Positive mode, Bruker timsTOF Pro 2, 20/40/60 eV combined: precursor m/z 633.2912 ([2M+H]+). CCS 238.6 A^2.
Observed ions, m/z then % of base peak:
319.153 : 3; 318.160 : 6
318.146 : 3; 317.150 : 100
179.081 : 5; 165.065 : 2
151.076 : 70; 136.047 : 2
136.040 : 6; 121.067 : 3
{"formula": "C17H20N2O4", "smiles": "O(C)c1cc(OC)ccc1CN(C)C(=O)c1ccn(C)c(=O)c1"}
